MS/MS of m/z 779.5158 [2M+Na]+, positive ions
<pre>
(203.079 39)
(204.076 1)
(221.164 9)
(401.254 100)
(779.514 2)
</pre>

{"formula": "C20H34N4O3", "precursor_ion": "C40H68N8NaO6+", "fragments": "221.164 C13H21N2O+; 203.079 C9H12N2NaO2+", "smiles": "CCC1(N2CCOCC2)CCN(C(=O)NC2CC(=O)N(C3CC3C)C2)CC1", "name": "4-ethyl-N-[1-(2-methylcyclopropyl)-5-oxopyrrolidin-3-yl]-4-(morpholin-4-yl)piperidine-1-carboxamide", "instrument": "Bruker timsTOF Pro 2", "collision_energy": "stepped 20/40/60 eV", "ccs": "280.5"}
